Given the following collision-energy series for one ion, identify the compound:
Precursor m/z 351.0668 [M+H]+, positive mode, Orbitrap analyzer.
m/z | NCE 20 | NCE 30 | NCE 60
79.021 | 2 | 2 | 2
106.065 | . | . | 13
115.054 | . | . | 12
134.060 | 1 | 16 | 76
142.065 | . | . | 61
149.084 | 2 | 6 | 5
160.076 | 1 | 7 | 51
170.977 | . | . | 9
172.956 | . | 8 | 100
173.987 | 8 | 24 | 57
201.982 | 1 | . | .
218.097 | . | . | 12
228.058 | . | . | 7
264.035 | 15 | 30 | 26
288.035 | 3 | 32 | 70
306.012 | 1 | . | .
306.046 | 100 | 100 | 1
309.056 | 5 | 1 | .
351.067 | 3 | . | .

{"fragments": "306.046 C16H14Cl2NO+; 288.035 C16H12Cl2N+; 264.035 C14H12Cl2N+; 173.987 C7H6Cl2N+; 160.076 C10H10NO+; 142.065 C10H8N+; 134.060 C8H8NO+; 115.054 C9H7+", "formula": "C17H16Cl2N2O2", "class": "Organic oxygen compounds > Organooxygen compounds > Carbonyl compounds", "smiles": "CC(=O)c1ccc(C)cc1NC(C(N)=O)c1c(Cl)cccc1Cl", "name": "loviride"}
